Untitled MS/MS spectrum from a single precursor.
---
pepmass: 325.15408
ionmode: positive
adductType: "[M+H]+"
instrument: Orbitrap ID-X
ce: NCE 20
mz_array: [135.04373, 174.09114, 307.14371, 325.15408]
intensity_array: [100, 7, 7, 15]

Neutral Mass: 324.1474
Precursor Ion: C19H21N2O3+
Fragments: 307.14371 C19H19N2O2+, 174.09114 C11H12NO+, 135.04373 C8H7O2+
Neutral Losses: H2O (water) to 307.14371
Diagnostic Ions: 135.04373 = methylenedioxybenzyl or methoxybenzoyl
Formula: C19H20N2O3
Rdbe: 11
Groups: amide, lactam, methoxy, benzene ring
Smiles: COc1ccccc1C(=O)NC1CCN(c2ccc(C)cc2)C1=O
Name: 2-methoxy-N-[1-(4-methylphenyl)-2-oxopyrrolidin-3-yl]benzamide
